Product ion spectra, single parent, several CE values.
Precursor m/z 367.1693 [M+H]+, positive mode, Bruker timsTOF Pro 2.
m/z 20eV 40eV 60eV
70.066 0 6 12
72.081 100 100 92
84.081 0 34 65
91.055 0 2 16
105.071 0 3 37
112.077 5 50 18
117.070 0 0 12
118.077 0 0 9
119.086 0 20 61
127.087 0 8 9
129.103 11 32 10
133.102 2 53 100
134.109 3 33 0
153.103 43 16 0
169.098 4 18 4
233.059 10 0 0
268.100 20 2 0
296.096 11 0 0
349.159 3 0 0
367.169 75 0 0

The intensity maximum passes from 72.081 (C4H10N+) at low energy to 133.102 (C10H13+) at high energy.
1. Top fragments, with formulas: 296.096 C14H18NO4S+, 268.100 C13H18NO3S+, 169.098 C8H13N2O2+, 153.103 C8H13N2O+, 134.109 C10H14+, 133.102 C10H13+, 129.103 C6H13N2O+, 119.086 C9H11+
2. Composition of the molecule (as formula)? C18H26N2O4S
3. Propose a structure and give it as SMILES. Cc1cc(C)c(C)c(S(=O)(=O)CC(=O)NCC(=O)N2CCCC2)c1C
